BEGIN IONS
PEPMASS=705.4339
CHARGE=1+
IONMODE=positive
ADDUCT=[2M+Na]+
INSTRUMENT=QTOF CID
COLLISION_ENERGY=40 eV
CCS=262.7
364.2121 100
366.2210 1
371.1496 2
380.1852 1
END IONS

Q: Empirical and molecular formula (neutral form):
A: C19H27N5O
Q: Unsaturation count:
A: 9
